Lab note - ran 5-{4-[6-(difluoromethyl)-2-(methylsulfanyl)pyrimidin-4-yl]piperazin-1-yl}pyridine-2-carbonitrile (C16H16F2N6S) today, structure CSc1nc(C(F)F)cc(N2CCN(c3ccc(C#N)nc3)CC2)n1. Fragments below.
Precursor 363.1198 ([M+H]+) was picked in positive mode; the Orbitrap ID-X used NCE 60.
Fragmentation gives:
mass/charge  Int.  assignment
105.0443  9  C6H5N2+
119.0412  10
119.0600  47  C7H7N2+
125.0506  15
130.0397  21  C7H4N3+
145.0569  17
146.0709  63  C8H8N3+
170.0522  11  C7H6F2N3+
171.0385  13
172.0678  32  C7H8F2N3+
175.0134  24  C6H5F2N2S+
191.0446  14
198.0832  18  C9H10F2N3+
202.0242  21  C7H6F2N3S+
218.0555  100  C8H10F2N3S+
244.0711  29  C10H12F2N3S+
